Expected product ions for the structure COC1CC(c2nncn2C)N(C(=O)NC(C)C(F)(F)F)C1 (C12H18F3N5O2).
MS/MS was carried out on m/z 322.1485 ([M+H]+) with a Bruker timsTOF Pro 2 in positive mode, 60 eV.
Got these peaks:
# m/e  RelativeIntensity  Annotation
68.0499  96  C4H6N+
84.0560  100  C3H6N3+
100.0765  13  C5H10NO+
110.0719  14
